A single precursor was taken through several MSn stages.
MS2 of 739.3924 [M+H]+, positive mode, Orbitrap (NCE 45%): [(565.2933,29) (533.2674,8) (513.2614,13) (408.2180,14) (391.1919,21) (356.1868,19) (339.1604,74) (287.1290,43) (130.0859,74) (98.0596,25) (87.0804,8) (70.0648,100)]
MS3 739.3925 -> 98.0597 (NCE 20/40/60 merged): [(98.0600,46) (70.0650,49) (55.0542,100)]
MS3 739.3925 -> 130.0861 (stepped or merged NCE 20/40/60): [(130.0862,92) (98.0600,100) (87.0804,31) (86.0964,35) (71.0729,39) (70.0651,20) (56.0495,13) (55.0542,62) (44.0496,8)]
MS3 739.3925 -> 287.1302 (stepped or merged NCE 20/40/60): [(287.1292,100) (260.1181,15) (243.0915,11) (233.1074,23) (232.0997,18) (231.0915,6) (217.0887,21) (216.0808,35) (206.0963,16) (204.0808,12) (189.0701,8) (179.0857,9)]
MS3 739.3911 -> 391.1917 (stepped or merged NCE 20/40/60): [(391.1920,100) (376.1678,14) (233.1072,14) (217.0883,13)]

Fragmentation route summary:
C40H51N8O6+ -(C35H43N7O5)-> C5H8NO+
C40H51N8O6+ -(C34H39N7O4)-> C6H12NO2+
C40H51N8O6+ -(C22H36N4O6)-> C18H15N4+
C40H51N8O6+ -(C14H28N4O6)-> C26H23N4+
Formula: C40H50N8O6
Smiles: COC(=O)NC(C(=O)N1CCCC1c1ncc(-c2ccc(-c3ccc(-c4cnc(C5CCCN5C(=O)C(NC(=O)OC)C(C)C)[nH]4)cc3)cc2)[nH]1)C(C)C
Name: Daclatasvir
